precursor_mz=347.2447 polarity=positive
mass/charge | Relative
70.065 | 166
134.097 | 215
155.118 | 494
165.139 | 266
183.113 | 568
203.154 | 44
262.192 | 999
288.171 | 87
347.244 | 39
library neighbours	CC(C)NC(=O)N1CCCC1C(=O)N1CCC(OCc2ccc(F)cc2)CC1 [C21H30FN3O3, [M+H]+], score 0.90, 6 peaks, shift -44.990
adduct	[M+H]+
candidate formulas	C19H30N4O2 (+1.6 ppm), C19H38OS2 (+2.9 ppm), C18H35ClN2O2 (-3.7 ppm), C14H30F4N4O (+5.3 ppm), C12H27FN10O (+6.0 ppm); 17 CHNOPSFCl formulas within 10 ppm
formula	C19H30N4O2
fragments	262.192 C15H24N3O+; 183.113 C9H15N2O2+; 155.118 C8H15N2O+
diagnostic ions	70.065 = pyrrolinium (proline/pyrrolidine immonium)
smiles	C1CCN(C(=O)NC(C)C)C1C(=O)N(C)Cc1cccc(N(C)C)c1
instrument	Bruker timsTOF Pro 2
collision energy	20 eV
ccs	182.1
